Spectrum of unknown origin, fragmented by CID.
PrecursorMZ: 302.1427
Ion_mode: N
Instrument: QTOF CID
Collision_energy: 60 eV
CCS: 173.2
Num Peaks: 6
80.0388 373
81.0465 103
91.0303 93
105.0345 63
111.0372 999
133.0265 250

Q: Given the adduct [M-H]-, what is the neutral mass? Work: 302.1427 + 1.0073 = 303.1500 Da.
Accurate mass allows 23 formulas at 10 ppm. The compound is C15H18FN5O (+1.4 ppm, 9 rings plus double bonds).
Working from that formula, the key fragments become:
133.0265 C6H3N3O-, loss of C9H14FN2
111.0372 C5H4FN2-, loss of C10H13N3O
91.0303 C5H3N2-, loss of C10H14FN3O
Substructures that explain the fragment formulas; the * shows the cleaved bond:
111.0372 *Nc1ccncc1F
91.0303 *Nc1ccncc1*
The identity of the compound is CN(CC1CCc2nccn2C1)C(=O)Nc1ccncc1F, formula C15H18FN5O.
